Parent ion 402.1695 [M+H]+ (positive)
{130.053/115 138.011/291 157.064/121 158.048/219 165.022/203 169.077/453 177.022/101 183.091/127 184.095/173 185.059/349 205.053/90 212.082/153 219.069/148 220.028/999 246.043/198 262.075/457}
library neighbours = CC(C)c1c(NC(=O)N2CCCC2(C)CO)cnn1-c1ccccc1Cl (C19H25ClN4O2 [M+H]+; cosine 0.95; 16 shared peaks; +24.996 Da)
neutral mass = 401.1619
formula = C20H24ClN5O2
rdbe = 11
smiles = N1(C(=O)Nc2cnn(-c3ccccc3Cl)c2C(C)C)CC(=O)N(CC2CC2)C1
instrument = Bruker timsTOF Pro 2
collision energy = 60 eV
ccs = 205.0
